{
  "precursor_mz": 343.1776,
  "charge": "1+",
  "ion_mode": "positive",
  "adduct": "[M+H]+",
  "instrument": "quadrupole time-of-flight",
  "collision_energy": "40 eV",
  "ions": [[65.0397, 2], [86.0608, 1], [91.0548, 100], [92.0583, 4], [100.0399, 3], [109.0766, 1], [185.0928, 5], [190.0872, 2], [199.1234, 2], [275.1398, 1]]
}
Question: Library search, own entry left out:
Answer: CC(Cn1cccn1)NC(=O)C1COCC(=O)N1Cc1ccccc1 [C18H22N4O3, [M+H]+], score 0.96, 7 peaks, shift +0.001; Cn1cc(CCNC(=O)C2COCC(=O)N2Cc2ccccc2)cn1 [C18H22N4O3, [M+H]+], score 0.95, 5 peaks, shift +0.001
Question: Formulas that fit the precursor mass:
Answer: C18H22N4O3 (+3.3 ppm), C15H28F2O4S (+7.9 ppm), C18H25ClF2N2 (+8.4 ppm); 47 CHNOPSFCl formulas within 10 ppm
Question: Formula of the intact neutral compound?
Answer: C18H22N4O3
Question: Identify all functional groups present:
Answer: amide, lactam, benzene ring, morpholine, pyrazole
Question: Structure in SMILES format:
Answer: O=C(NCCCn1cccn1)C1COCC(=O)N1Cc1ccccc1
